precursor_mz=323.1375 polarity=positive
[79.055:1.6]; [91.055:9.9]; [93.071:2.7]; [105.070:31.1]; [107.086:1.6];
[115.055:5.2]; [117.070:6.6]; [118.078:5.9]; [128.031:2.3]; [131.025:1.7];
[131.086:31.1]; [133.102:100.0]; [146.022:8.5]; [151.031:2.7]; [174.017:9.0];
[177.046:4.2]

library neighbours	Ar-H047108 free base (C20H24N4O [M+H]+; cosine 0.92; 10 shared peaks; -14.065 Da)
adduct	[M+H]+
formula	C17H17F3N2O
precursor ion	C17H18F3N2O+
fragments	174.017 C7H3F3NO+, 146.022 C6H3F3N+, 133.102 C10H13+, 131.086 C10H11+, 118.078 C9H10+, 117.070 C9H9+, 105.070 C8H9+, 91.055 C7H7+
groups	amide; benzene ring; pyridine; trifluoromethyl
smiles	O=C(NCCc1c(C)cccc1C)c1cccnc1C(F)(F)F
instrument	Bruker timsTOF Pro 2
collision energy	40 eV
ccs	167.2
